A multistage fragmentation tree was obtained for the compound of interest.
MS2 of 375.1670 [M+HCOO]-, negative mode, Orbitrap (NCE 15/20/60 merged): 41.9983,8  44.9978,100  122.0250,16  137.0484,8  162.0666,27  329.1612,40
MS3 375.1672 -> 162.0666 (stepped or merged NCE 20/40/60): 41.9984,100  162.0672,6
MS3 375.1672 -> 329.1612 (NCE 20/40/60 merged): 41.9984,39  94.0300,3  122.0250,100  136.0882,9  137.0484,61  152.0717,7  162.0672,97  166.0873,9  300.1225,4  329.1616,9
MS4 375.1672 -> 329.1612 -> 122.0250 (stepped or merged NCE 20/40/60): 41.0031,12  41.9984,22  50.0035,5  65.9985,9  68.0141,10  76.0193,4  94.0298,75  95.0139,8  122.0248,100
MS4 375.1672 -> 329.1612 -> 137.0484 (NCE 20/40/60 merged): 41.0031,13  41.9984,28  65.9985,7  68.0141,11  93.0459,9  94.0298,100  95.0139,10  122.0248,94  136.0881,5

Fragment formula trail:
C18H23N4O5- -(C10H15NO4)-> C8H8N3O-
C18H23N4O5- -(CH2O2)-> C17H21N4O3- -(C10H14N3O)-> C7H7NO2-
Question: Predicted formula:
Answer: C17H22N4O3
Question: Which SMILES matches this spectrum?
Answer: CCOc1ccc(NC(=O)NC2CCc3[nH]ncc3C2)cc1OC
